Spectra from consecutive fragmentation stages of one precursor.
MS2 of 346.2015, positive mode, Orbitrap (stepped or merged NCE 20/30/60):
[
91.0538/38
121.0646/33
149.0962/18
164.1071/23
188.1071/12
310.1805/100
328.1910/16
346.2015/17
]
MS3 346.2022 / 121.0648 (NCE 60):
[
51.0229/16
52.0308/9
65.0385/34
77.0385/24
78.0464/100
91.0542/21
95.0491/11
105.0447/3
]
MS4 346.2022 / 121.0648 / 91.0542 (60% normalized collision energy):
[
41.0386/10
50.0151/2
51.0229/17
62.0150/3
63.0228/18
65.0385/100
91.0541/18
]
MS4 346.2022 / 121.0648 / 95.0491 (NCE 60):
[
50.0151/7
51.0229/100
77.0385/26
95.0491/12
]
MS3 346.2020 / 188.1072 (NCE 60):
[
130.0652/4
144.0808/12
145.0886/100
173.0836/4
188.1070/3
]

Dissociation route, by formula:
C20H28NO4+, minus C12H19NO3 gives C8H9O+, minus CH2O gives C7H7+
C20H28NO4+, minus C12H19NO3 gives C8H9O+, minus C2H2 gives C6H7O+
C20H28NO4+, minus C8H14O3 gives C12H14NO+
{"adduct": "[M+H]+", "formula": "C20H27NO4", "smiles": "COc1ccc(C(O)C(C)NC(C)C(O)c2ccc(OC)cc2)cc1"}
